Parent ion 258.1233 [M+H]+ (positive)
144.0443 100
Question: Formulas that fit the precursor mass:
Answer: C14H15N3O2 (-1.6 ppm), C7H12FN9O (+4.4 ppm), C9H18F3N3S (-5.2 ppm), C12H14F3N3 (+7.9 ppm); 17 CHNOPSFCl formulas within 10 ppm
Question: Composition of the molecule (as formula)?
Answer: C14H15N3O2
Question: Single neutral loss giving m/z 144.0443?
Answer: C5H10N2O
Question: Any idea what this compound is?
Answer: 4-(1H-indole-6-carbonyl)-1,4-diazepan-2-one
Question: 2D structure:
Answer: C1C(=O)NCCCN1C(=O)c1ccc2cc[nH]c2c1
Question: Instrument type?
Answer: Bruker timsTOF Pro 2
Question: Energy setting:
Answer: 20 eV
Question: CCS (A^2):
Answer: 153.7
